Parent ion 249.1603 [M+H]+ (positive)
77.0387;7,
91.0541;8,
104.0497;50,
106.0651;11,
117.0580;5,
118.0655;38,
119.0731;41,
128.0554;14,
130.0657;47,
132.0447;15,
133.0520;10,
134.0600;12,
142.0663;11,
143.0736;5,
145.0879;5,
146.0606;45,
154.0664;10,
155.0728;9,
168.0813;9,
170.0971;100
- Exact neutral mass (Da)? 248.1525
- Formulas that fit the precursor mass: C14H20N2O2 (+2.2 ppm), C11H21FN2O3 (-2.4 ppm), C13H25ClO2 (-5.2 ppm), C9H21ClN6 (+5.6 ppm), C7H17FN8O (+8.4 ppm); 7 CHNOPSFCl formulas within 10 ppm
- Neutral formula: C14H20N2O2
- Peak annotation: 170.0971 C12H12N+; 130.0657 C9H8N+; 104.0497 C7H6N+
- Can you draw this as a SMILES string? C=CCCCNc1ccccc1C(=O)NCCO
- MS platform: Bruker timsTOF Pro 2
- Collision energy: 40 eV
- CCS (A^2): 159.3
